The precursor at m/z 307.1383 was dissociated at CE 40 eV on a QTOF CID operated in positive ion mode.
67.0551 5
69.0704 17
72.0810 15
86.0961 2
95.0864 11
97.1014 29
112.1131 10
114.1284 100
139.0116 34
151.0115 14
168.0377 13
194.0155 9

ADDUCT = [M+H]+
FORMULA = C12H17F3N4O2
PRECURSOR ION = C12H18F3N4O2+
FRAGMENTS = 139.0116 C3H2F3N2O+, 114.1284 C7H16N+, 97.1014 C7H13+
SMILES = CCCC1(CNC(=O)NCc2nc(C(F)(F)F)no2)CC1
